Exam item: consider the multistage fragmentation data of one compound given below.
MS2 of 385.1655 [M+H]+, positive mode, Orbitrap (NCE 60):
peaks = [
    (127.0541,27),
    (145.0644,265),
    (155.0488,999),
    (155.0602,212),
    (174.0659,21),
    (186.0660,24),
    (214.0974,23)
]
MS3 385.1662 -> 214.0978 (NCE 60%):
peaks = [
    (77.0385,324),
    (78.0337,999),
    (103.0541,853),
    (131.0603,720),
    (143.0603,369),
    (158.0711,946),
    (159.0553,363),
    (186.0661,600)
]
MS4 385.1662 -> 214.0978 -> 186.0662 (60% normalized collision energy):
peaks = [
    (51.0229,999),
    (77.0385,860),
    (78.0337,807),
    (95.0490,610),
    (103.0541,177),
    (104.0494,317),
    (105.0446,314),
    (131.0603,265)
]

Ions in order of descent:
C23H21N4O2+ -(C11H9NO)-> C12H12N3O+ -(C2H4)-> C10H8N3O+
- Which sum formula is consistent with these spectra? C23H20N4O2
- 2D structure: O=C(NCCCn1nc(-c2ccncc2)ccc1=O)c1ccc2ccccc2c1
